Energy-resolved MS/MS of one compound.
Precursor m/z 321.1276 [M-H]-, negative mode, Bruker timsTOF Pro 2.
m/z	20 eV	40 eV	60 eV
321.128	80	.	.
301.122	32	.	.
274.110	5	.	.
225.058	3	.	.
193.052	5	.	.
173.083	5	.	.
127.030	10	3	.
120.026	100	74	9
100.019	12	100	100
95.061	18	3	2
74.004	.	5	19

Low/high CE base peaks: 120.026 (C7H3FN-) / 100.019 (C7H2N-).
Q: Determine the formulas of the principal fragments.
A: 301.122 C17H13N6-, 127.030 C8H3N2-, 120.026 C7H3FN-, 100.019 C7H2N-, 95.061 C5H7N2-
Q: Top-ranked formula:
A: C17H15FN6
Q: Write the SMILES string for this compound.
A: Cc1cc(C)n(-c2cncc(NCc3ccc(C#N)cc3F)n2)n1
